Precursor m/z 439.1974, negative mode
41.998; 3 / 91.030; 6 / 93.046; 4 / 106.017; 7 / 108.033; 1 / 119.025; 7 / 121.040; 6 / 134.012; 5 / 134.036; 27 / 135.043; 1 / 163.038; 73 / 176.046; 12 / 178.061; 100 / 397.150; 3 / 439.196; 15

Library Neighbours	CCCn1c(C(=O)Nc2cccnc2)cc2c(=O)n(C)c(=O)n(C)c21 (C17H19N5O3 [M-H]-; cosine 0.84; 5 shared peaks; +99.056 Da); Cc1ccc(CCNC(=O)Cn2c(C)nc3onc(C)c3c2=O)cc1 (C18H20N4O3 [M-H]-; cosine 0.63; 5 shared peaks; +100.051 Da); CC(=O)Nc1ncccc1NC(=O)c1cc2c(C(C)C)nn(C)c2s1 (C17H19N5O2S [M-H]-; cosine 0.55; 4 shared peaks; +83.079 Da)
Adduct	[M-H]-
Formula	C23H28N4O5
Fragments	397.150 C20H21N4O5-; 178.061 C8H8N3O2-; 176.046 C8H6N3O2-; 41.998 CNO-
Diagnostic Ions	41.998 = cyanate
Name	butyl 4-(1,3-dimethyl-2,4-dioxo-7-propyl-2,3,4,7-tetrahydro-1H-pyrrolo(2,3-d)pyrimidine-6-carboxamido)benzoate
Smiles	CCCCOC(=O)c1ccc(NC(=O)c2cc3c(=O)n(C)c(=O)n(C)c3n2CCC)cc1
Instrument	Orbitrap ID-X, MSn scans merged into one pseudo-MS2
Collision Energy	merged NCE 20/40/45/60
